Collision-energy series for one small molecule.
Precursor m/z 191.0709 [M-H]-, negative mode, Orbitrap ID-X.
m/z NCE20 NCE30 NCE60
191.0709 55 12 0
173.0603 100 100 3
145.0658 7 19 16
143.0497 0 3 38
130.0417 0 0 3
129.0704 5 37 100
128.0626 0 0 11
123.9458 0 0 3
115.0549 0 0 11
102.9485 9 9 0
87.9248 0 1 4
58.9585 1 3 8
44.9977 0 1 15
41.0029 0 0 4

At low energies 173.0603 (C11H9O2-) dominates the spectrum; 129.0704 (C10H9-) does so at high energies.
Which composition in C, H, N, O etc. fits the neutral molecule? C11H12O3. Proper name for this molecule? 2-hydroxy-1,2,3,4-tetrahydronaphthalene-2-carboxylic acid. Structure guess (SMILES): O=C(O)C1(O)CCc2ccccc2C1.
